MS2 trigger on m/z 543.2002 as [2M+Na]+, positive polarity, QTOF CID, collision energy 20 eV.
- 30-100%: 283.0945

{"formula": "C15H16O4"}
